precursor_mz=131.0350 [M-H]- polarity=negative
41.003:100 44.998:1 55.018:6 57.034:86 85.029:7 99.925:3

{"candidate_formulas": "C5H8O4 (+0.1 ppm)", "formula": "C5H8O4", "precursor_ion": "C5H7O4-", "fragments": "85.029 C4H5O2-, 57.034 C3H5O-, 55.018 C3H3O-, 41.003 C2HO-", "neutral_losses": "CH2O2 (formic acid (or H2O + CO)) to 85.029", "rdbe": "2", "smiles": "O=C(O)C1(O)CCOC1", "name": "3-hydroxyoxolane-3-carboxylic acid", "instrument": "Orbitrap ID-X", "collision_energy": "NCE 60"}
